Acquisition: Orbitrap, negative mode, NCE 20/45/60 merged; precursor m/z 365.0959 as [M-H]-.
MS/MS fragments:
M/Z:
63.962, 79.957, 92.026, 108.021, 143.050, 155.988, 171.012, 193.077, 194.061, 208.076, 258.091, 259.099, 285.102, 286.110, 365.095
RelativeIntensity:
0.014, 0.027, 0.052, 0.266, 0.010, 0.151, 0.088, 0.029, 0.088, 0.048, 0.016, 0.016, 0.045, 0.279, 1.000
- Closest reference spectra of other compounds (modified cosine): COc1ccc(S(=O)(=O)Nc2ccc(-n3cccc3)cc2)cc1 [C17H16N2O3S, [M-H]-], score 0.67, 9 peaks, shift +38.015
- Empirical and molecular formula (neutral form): C20H18N2O3S
- Annotate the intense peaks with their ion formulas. 171.012 C7H7O3S-; 155.988 C6H4O3S-; 92.026 C6H4O-
- Going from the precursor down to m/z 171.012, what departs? C13H10N2
- Connectivity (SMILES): COc1ccc(S(=O)(=O)Nc2ccccc2C=Cc2ccncc2)cc1
